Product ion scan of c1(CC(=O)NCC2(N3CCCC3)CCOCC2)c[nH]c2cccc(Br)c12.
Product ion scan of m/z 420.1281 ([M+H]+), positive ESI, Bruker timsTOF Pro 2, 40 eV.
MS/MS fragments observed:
# peak_mz  Rel. Int.
349.0553  0.11
319.0449  0.09
252.9980  0.08
207.9760  1.00
114.0918  0.19
97.0650  0.30
96.0816  0.12
84.0814  0.09
72.0809  0.06
